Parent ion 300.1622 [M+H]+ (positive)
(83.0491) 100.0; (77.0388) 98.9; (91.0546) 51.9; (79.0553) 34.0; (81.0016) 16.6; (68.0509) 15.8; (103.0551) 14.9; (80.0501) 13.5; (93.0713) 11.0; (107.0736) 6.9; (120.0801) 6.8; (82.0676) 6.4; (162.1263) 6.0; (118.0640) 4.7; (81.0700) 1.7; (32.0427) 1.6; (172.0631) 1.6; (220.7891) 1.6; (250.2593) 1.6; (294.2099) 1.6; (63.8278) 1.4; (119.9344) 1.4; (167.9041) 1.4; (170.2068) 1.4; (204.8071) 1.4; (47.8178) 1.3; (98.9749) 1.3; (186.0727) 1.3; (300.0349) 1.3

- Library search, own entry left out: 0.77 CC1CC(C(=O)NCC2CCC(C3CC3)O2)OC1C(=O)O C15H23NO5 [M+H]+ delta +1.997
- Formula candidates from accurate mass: C15H25NO3S (-2.0 ppm), C8H25N7OS2 (-4.3 ppm), C11H21N7OS (+7.0 ppm), C10H23ClFN5O2 (+8.3 ppm), C11H24F2N3O2P (-8.3 ppm); 22 CHNOPSFCl formulas within 10 ppm
- Formula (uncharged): C15H25NO3S
- Note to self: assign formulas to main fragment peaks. 91.0546 C7H7+; 83.0491 C5H7O+; 77.0388 C6H5+
- Putative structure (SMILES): CC(C(=O)N1CC(C2CC2)C1C1CC1)C(C)S(C)(=O)=O
- Which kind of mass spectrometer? Bruker timsTOF Pro 2
- Which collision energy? 60 eV
- CCS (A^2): 168.1
